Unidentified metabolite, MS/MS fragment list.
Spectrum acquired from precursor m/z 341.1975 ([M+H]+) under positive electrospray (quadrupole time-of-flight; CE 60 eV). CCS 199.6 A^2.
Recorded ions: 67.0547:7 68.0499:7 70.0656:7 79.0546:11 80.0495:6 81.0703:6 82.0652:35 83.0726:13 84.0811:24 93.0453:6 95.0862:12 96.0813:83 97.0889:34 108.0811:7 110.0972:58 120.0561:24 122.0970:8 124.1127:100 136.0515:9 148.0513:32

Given [M+H]+, one obtains M = 341.1975 - 1.0073 = 340.1902 Da.
Exam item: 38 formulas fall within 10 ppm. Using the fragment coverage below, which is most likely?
C19H24N4O2 +0.9 ppm, 97%
C16H25FN4O3 -2.5 ppm, 97%
C14H25ClN8 +3.4 ppm, 97%
Equal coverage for C19H24N4O2 and C14H25ClN8 in the MS/MS; the formula we report is C19H24N4O2 (+0.9 ppm, RDBE 10).
With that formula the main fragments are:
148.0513 C7H6N3O+, loss of C12H19NO
124.1127 C8H14N+, loss of C11H11N3O2
110.0972 C7H12N+, loss of C12H13N3O2
97.0889 C6H11N+, loss of C13H14N3O2
96.0813 C6H10N+, loss of C13H15N3O2
84.0811 C5H10N+, loss of C14H15N3O2; tetrahydropyridinium (piperidine type)
82.0652 C5H8N+, loss of C14H17N3O2
Fragments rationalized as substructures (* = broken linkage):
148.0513 *c1ccc(-c2noc(*)n2)cn1
124.1127 *C12CCCN(CCC1)C2
We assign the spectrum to 5-{3-[6-(cyclopropylmethoxy)pyridin-3-yl]-1,2,4-oxadiazol-5-yl}-1-azabicyclo[3.3.1]nonane, formula C19H24N4O2, SMILES c1cc(OCC2CC2)ncc1-c1noc(C23CCCN(CCC2)C3)n1.
